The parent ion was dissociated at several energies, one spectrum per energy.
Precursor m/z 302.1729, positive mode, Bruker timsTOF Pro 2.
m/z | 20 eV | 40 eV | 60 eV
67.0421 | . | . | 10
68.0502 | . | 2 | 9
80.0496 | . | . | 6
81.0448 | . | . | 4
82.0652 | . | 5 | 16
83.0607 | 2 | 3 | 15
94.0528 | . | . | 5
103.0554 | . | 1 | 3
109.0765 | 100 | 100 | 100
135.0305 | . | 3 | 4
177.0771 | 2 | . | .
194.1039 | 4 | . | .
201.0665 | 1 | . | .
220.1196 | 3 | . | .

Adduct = [M+H]+
Fragments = 109.0765 C6H9N2+; 83.0607 C4H7N2+
Formula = C14H19N7O
Smiles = CC(NC(=O)Nc1nn(C(C)C)cc1C#N)c1cnn(C)c1
